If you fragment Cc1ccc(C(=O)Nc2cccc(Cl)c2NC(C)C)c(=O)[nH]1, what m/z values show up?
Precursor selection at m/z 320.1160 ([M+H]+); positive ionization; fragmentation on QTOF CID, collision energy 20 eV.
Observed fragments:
#ProductMz,intensity,Annotation
136.040,0.36,C7H6NO2+
185.084,0.03,C9H14ClN2+
260.059,1.00,C13H11ClN3O+
278.069,0.07,C13H13ClN3O2+
302.105,0.07,C16H17ClN3O+
320.116,0.48,C16H19ClN3O2+
